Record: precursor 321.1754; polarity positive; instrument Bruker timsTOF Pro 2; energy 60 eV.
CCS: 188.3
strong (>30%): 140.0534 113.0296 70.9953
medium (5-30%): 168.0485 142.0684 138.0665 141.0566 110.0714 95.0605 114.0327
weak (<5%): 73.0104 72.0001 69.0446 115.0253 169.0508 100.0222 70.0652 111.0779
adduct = [M+H]+
formula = C16H24N4OS
groups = amide; pyrazole; thiazole
smiles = CCCc1nc(C)c(C(=O)Nc2c(C)nn(C(C)C)c2C)s1
name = N-[3,5-dimethyl-1-(propan-2-yl)-1H-pyrazol-4-yl]-4-methyl-2-propyl-1,3-thiazole-5-carboxamide
